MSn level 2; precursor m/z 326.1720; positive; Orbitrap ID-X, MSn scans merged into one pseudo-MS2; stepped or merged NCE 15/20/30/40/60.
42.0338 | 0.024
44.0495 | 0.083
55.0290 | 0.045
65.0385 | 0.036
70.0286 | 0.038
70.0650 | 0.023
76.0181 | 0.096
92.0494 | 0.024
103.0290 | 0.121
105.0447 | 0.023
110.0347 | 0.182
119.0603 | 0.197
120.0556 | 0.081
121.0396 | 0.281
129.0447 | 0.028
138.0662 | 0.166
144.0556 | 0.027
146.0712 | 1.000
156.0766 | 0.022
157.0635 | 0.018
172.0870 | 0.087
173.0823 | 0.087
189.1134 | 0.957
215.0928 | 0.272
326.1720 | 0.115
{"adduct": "[M+H]+", "candidate_formulas": "C16H27N3S2 (+0.3 ppm), C16H19N7O (-1.2 ppm), C21H21F2N (+1.6 ppm), C11H19F4N7 (+2.8 ppm), C13H28FN3OS2 (-3.3 ppm); 16 CHNOPSFCl formulas within 5 ppm", "formula": "C16H19N7O", "smiles": "CCn1cc(NC(=O)N2CCN(c3ccc(C#N)cn3)CC2)cn1"}
